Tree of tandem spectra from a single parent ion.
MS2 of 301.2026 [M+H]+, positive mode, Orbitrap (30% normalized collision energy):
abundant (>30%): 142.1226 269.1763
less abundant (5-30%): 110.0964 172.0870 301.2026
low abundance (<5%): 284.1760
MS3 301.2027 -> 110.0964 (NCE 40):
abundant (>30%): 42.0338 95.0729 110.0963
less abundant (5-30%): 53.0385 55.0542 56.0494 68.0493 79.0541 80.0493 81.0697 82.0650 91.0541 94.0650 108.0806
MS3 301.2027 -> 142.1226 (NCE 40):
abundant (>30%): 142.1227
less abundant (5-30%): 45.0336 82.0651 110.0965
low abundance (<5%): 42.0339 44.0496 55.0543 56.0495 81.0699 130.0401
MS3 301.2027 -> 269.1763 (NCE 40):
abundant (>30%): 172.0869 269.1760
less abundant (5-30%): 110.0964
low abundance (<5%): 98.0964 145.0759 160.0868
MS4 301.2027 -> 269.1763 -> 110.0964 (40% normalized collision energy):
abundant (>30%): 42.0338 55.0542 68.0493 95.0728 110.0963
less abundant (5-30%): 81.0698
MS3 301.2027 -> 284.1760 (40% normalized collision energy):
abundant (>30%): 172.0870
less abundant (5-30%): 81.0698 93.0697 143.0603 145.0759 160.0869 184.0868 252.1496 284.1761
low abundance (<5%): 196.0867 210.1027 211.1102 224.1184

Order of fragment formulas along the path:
C17H25N4O+ -(C10H13N3O)-> C7H12N+
C17H25N4O+ -(C9H9N3)-> C8H16NO+
C17H25N4O+ -(CH4O)-> C16H21N4+ -(C9H9N3)-> C7H12N+
C17H25N4O+ -(H3N)-> C17H22N3O+
Question: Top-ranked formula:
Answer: C17H24N4O
Question: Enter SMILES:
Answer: COCC1(CNc2nc3ccccc3nc2C)CCNCC1
